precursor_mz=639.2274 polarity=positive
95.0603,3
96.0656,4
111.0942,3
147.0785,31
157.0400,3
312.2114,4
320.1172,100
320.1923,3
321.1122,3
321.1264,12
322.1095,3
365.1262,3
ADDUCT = [2M+H]+
NEUTRAL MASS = 319.1103
FORMULA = C14H17N5O2S
SMILES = CCn1cc(S(=O)(=O)Nc2ccc3[nH]c(C)nc3c2)nc1C
INSTRUMENT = Bruker timsTOF Pro 2
COLLISION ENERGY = 40 eV
